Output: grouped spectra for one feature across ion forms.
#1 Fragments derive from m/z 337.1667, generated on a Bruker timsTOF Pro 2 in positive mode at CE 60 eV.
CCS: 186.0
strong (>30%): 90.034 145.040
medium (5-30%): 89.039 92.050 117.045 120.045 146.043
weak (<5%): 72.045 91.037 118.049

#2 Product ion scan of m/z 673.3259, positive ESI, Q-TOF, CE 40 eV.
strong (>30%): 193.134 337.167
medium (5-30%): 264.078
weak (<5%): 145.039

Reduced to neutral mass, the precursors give 336.1594 from 337.1667 as [M+H]+, 336.1593 from 673.3259 as [2M+H]+.
What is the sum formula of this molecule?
C19H20N4O2
What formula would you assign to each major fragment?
from the [M+H]+ precursor, 145.040 C8H5N2O+; 120.045 C7H6NO+; 117.045 C7H5N2+; 92.050 C6H6N+; 90.034 C6H4N+
Chemical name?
N-[3-(diethylcarbamoyl)phenyl]-1H-indazole-3-carboxamide
SMILES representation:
CCN(CC)C(=O)c1cccc(NC(=O)c2n[nH]c3ccccc23)c1
